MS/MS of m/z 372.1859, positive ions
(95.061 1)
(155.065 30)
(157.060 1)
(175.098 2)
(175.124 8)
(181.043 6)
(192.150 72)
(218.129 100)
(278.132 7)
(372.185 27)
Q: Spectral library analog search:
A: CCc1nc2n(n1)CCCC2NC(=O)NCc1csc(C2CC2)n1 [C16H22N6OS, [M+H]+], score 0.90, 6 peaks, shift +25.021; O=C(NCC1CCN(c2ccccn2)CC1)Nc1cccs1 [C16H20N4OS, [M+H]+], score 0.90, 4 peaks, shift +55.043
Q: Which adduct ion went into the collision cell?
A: [M+H]+
Q: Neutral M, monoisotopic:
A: 371.1780
Q: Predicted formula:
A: C19H25N5OS
Q: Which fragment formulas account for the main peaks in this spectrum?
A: 278.132 C14H20N3OS+; 218.129 C12H16N3O+; 192.150 C11H18N3+; 181.043 C8H9N2OS+; 175.124 C11H15N2+; 155.065 C7H11N2S+
Q: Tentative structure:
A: c1cccnc1NC1CCC(NC(=O)Nc2nc3c(s2)CCCC3)CC1
Q: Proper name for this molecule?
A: 1-[(1r,4r)-4-[(pyridin-2-yl)amino]cyclohexyl]-3-(4,5,6,7-tetrahydro-1,3-benzothiazol-2-yl)urea
Q: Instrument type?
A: Bruker timsTOF Pro 2
Q: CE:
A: 20 eV
Q: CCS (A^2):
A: 195.6
